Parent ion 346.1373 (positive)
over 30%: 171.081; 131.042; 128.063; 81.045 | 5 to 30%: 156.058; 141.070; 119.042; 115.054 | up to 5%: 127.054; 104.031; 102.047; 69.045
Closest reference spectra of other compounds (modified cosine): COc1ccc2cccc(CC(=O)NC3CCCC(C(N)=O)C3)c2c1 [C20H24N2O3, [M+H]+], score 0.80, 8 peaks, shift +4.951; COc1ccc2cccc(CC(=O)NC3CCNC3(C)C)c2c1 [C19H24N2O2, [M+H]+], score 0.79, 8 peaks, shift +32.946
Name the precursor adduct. [M+H]+
Exact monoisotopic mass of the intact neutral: 345.1289
Which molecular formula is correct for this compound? C18H17F2N3O2
MS2 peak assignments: 171.081 C12H11O+, 141.070 C11H9+, 131.042 C5H5F2N2+, 119.042 C4H5F2N2+, 115.054 C9H7+, 81.045 C4H5N2+, 69.045 C3H5N2+
Putative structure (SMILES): COc1ccc2cccc(CC(=O)NCc3nccn3C(F)F)c2c1
Which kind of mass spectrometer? Bruker timsTOF Pro 2
Energy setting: 60 eV
CCS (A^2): 172.0
